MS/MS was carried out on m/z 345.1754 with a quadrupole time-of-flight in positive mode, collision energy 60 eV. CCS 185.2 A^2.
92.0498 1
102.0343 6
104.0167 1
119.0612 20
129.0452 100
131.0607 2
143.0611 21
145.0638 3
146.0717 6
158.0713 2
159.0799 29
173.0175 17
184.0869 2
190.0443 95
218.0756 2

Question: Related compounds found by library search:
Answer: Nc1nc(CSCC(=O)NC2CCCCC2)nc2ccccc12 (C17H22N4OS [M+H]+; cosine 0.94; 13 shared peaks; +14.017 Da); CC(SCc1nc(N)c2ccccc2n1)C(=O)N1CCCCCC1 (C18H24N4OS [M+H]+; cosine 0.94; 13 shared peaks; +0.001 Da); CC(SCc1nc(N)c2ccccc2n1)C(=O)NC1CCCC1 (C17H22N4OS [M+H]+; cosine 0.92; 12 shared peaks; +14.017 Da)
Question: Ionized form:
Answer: [M+H]+
Question: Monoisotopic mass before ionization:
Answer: 344.1671
Question: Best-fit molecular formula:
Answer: C18H24N4OS
Question: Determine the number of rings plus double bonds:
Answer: 9
Question: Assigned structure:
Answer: CC(SCc1nc(N)c2ccccc2n1)C(=O)NC1CCCCC1
Question: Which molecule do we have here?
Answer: 2-{[(4-aminoquinazolin-2-yl)methyl]sulfanyl}-N-cyclohexylpropanamide
